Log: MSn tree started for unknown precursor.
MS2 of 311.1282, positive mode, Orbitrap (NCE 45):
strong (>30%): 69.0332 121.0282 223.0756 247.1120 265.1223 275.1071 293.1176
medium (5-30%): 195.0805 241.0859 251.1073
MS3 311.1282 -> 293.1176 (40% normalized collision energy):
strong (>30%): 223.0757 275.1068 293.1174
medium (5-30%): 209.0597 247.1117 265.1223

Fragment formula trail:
C19H19O4+ -(H2O)-> C19H17O3+
- State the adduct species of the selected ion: [M+H-H2O]+
- Write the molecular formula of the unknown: C19H20O5
- Structural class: Benzenoids / Tetralins
- Name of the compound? Panglimycin C
- Compound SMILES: C12C(=O)c3cccc(O)c3C(O)C1(O)CCC1=C2C(=O)CC(C)C1
